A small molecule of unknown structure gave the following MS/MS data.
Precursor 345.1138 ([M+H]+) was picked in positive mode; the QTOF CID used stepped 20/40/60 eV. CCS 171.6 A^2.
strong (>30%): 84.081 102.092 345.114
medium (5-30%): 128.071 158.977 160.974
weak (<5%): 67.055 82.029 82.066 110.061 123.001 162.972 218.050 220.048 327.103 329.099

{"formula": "C16H22Cl2N2O2", "smiles": "c1(Cl)cc(C(C)(C)CNC(=O)N2CCCC(O)C2)ccc1Cl"}
